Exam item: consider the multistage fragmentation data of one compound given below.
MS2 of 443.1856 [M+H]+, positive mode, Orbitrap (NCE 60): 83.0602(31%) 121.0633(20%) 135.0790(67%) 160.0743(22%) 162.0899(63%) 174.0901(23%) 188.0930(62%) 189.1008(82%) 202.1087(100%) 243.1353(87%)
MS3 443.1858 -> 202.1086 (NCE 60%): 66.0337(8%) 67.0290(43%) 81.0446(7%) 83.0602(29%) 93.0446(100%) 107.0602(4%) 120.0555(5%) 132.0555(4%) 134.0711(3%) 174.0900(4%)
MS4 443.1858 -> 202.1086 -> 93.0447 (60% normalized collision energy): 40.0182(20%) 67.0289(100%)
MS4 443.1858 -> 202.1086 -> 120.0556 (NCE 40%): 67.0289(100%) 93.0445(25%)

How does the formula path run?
C21H27N6O3S+ -(C11H15NO3S)-> C10H12N5+ -(C4H6N2)-> C6H6N3+
{"formula": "C21H26N6O3S", "smiles": "COc1cc(S(=O)(=O)N2CCN(c3cc(-n4ccnc4C)ncn3)CC2)c(C)cc1C"}
